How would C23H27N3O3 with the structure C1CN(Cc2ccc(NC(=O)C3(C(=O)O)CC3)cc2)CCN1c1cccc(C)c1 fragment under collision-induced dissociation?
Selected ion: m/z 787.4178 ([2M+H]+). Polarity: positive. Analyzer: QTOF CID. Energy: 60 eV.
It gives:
107.051|0.06 177.140|0.07 200.073|0.10 218.082|1.00
Ion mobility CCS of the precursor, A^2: 283.7
